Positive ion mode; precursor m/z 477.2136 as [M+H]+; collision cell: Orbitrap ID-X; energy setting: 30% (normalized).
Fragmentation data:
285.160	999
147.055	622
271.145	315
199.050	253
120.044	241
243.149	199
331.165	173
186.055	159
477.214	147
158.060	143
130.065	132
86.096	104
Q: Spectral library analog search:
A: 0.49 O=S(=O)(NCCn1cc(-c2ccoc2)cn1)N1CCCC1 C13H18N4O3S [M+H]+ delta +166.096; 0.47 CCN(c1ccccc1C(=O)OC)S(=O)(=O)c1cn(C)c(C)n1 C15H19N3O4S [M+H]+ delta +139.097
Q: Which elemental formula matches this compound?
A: C26H28N4O5
Q: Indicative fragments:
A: 86.096 = leucine/isoleucine immonium
Q: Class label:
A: Amino acids, peptides, and analogues
Q: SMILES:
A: COC(=O)C(CC1(O)c2ccccc2N2C(=O)C(CC(C)C)NC21)n1cnc2ccccc2c1=O
